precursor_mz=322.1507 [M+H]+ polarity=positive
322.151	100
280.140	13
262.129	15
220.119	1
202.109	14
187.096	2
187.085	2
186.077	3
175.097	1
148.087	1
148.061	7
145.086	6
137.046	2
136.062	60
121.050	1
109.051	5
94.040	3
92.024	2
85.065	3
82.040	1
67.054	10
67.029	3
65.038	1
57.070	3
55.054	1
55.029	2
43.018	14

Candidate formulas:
C14H27NO3S2 (+0.6 ppm), C14H19N5O4 (-0.9 ppm), C9H19F4N5O3 (+3.2 ppm), C15H20FN5S (+3.4 ppm), C9H22F3N5O2S (-3.8 ppm); 15 CHNOPSFCl formulas within 5 ppm
Provide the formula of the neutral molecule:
C14H19N5O4
Major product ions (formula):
262.129 C12H16N5O2+, 136.062 C5H6N5+, 43.018 C2H3O+
Library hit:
famciclovir
Structural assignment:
CC(=O)OCC(CCn1cnc2cnc(N)nc21)COC(C)=O
Which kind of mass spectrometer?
Orbitrap ID-X, MSn scans merged into one pseudo-MS2
Which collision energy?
merged NCE 15/20/30/40/60
